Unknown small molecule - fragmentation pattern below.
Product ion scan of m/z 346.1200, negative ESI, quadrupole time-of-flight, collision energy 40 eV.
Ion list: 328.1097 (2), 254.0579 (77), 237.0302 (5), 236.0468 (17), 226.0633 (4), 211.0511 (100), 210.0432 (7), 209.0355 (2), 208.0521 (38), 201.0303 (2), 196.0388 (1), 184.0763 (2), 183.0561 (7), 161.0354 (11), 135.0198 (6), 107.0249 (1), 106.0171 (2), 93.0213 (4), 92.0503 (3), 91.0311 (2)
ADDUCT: [M-H]-
FORMULA: C20H17N3O3
SMILES: c1(COc2ccc(C(=O)Nc3ccccc3C(N)=O)cn2)ccccc1
NAME: 6-(benzyloxy)-N-(2-carbamoylphenyl)pyridine-3-carboxamide
